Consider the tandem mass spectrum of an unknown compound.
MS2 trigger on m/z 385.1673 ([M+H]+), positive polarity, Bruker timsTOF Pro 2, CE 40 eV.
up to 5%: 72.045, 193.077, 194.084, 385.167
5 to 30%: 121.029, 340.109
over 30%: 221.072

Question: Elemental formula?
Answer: C23H20N4O2
Question: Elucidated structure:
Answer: CN(C)C(=O)c1ccc(NC(=O)c2ccc(-n3cnc4ccccc43)cc2)cc1
Question: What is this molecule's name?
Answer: 4-(1H-1,3-benzodiazol-1-yl)-N-[4-(dimethylcarbamoyl)phenyl]benzamide
